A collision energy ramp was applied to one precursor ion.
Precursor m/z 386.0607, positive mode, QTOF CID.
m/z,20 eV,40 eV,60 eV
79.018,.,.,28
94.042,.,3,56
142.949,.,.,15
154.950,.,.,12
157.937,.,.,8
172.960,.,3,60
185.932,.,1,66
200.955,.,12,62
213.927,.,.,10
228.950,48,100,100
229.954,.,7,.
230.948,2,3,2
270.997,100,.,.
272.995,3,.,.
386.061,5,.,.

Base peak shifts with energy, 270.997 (C11H12BrO3+) first, then 228.950 (C8H6BrO3+) at the top of the ramp.
adduct	[M+H]+
formula	C16H20BrNO5
name	(2R)-1-(3-bromo-5-methoxy-4-propoxybenzoyl)pyrrolidine-2-carboxylic acid
smiles	CCCOc1c(Br)cc(C(=O)N2CCCC2C(=O)O)cc1OC
